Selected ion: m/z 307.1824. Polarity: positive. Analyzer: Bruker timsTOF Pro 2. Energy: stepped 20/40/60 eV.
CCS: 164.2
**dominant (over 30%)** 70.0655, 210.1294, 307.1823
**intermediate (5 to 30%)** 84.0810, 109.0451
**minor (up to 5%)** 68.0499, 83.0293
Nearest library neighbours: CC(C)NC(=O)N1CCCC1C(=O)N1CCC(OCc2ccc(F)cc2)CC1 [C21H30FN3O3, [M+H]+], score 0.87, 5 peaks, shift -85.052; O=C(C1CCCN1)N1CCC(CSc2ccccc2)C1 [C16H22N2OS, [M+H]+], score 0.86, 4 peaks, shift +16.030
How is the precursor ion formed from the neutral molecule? [M+H]+
Candidate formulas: C19H27ClO (+0.3 ppm), C18H27O2P (+0.8 ppm), C17H23FN2O2 (+2.5 ppm); 17 CHNOPSFCl formulas within 10 ppm
Neutral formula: C17H23FN2O2
Which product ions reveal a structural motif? 109.0451 = fluorobenzyl, 84.0810 = tetrahydropyridinium (piperidine type), 70.0655 = pyrrolinium (proline/pyrrolidine immonium)
Does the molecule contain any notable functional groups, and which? amide; secondary amine; benzene ring; piperidine; pyrrolidine; aryl fluoride
SMILES: O=C(C1CCCN1)N1CCC(OCc2ccccc2F)CC1
